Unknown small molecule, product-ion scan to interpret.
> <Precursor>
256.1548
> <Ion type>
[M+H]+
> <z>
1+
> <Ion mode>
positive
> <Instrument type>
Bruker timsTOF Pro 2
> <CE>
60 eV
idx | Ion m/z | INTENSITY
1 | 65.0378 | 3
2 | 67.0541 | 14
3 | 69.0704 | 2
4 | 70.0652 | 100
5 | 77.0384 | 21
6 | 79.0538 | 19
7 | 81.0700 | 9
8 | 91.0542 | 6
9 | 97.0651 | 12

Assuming [M+H]+, what neutral mass results? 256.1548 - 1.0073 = 255.1475 Da.
Formula: C13H21NO4, +1.8 ppm, RDBE 4 (one of 8 candidates at 10 ppm).
Fragment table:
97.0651 C6H9O+, loss of C7H13NO3
91.0542 C7H7+, loss of C6H15NO4
81.0700 C6H9+, loss of C7H13NO4
79.0538 C6H7+, loss of C7H15NO4
77.0384 C6H5+, loss of C7H17NO4
70.0652 C4H8N+, loss of C9H14O4; pyrrolinium (proline/pyrrolidine immonium)
67.0541 C5H7+, loss of C8H15NO4
Substructures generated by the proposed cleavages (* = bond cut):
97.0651 *CC1CCCOC1
70.0652 *C1CCCN1*
Assigned: 1-[3-(oxan-3-yl)propanoyl]pyrrolidine-2-carboxylic acid / C13H21NO4 / O=C(O)C1CCCN1C(=O)CCC1CCCOC1
